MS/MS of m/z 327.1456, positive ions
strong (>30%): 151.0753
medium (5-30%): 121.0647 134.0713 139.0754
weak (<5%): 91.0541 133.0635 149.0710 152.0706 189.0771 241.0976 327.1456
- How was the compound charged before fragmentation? [M+H]+
- Mass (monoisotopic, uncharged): 326.1379
- Determine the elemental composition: C17H18N4O3
- Which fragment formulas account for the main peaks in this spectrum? 151.0753 C9H11O2+, 134.0713 C7H8N3+, 121.0647 C8H9O+
- Which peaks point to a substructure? 121.0647 = methoxybenzyl, 91.0541 = benzyl/tropylium
- Deduced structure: COc1ccc(CNC(=O)c2ccc3nc(C)cn3n2)c(OC)c1
- MS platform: Orbitrap ID-X
- Energy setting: NCE 45%
